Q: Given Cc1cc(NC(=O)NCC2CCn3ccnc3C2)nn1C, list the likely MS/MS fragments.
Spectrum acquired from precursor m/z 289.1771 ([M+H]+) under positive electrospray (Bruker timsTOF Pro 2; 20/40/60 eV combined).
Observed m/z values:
ABUNDANT, above 30% of base peak: [289.1781 / 178.0984]
LESS ABUNDANT, 5-30%: [152.1190 / 138.0667 / 135.0924 / 121.0769 / 112.0875]
LOW ABUNDANCE, below 5%: [120.0683 / 119.0609 / 107.0612 / 82.0529 / 81.0451]
CCS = 169.4
